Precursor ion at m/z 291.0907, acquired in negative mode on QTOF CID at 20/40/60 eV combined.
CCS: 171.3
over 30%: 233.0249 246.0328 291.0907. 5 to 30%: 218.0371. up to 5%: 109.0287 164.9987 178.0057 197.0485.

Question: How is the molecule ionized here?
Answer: [M-H]-
Question: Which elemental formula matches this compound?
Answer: C15H17ClN2O2
Question: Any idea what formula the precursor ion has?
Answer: C15H16ClN2O2-
Question: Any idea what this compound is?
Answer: N-[1-(4-chlorophenyl)-2-(dimethylamino)ethyl]furan-3-carboxamide
Question: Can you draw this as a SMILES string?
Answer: CN(C)CC(NC(=O)c1ccoc1)c1ccc(Cl)cc1
